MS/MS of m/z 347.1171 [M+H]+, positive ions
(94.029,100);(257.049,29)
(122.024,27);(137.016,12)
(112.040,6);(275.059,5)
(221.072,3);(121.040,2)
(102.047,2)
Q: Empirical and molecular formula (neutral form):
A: C18H19ClN2O3
Q: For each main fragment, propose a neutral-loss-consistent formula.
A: 275.059 C14H12ClN2O2+; 257.049 C14H10ClN2O+; 137.016 C8H6Cl+; 122.024 C6H4NO2+; 112.040 C5H6NO2+; 94.029 C5H4NO+
Q: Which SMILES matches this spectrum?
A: CC1(C)COC(c2cccc(Cl)c2)CN1C(=O)c1cc(O)ccn1
Q: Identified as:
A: 2-[2-(3-chlorophenyl)-5,5-dimethylmorpholine-4-carbonyl]pyridin-4-ol
Q: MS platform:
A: Bruker timsTOF Pro 2
Q: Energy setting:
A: 40 eV
Q: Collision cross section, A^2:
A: 174.4
